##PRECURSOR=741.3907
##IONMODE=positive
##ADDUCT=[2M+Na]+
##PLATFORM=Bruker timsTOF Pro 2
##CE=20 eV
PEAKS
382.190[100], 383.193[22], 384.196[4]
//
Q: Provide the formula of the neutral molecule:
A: C20H26FN3O2
Q: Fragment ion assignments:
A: 382.190 C20H26FN3NaO2+
